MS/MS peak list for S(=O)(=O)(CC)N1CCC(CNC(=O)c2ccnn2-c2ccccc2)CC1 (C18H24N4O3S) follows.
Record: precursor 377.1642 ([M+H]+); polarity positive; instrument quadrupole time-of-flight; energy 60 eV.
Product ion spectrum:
质荷比	相对强度	归属
77.039	7	C6H5+
89.039	14
91.055	3
96.081	5	C6H10N+
98.098	6	C6H12N+
102.035	4
104.050	4
115.055	5
116.050	52
118.066	7
128.050	6	C9H6N+
130.029	9
142.053	15
143.061	13	C9H7N2+
144.045	15
144.068	9	C9H8N2+
145.041	13	C5H9N2OS+
145.077	14	C9H9N2+
153.045	7	C10H5N2+
171.056	100	C10H7N2O+
Collision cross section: 184.0
